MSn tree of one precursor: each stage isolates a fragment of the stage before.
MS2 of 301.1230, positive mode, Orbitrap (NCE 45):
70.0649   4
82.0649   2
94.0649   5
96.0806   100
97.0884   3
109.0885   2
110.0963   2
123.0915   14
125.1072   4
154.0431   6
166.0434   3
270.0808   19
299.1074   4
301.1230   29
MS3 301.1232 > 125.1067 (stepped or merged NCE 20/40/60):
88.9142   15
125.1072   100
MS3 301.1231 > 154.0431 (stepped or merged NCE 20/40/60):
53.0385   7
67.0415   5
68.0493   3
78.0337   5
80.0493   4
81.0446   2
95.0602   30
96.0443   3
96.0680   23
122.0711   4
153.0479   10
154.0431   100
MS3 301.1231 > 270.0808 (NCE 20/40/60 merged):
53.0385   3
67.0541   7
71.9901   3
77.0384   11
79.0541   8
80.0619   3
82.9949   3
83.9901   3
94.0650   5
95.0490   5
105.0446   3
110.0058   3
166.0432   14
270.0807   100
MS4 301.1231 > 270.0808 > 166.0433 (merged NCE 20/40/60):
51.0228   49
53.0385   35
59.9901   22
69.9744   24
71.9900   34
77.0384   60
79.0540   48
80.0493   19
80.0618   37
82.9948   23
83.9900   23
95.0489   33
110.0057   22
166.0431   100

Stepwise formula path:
C14H17N6S+ -(CH5N)-> C13H12N5S+
adduct: [M+H]+
formula: C14H16N6S
smiles: C1CN(C)CCC1c1nnc2sc(-c3ccncc3)nn12
